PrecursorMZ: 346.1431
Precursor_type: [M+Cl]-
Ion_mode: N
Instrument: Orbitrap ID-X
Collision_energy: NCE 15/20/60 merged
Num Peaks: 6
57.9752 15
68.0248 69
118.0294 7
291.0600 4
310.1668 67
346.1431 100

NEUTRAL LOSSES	ClH (hydrogen chloride) to 310.1668
FORMULA	C17H21N5O
SMILES	CC(C)C(Cn1ccnn1)NC(=O)Cn1ccc2ccccc21
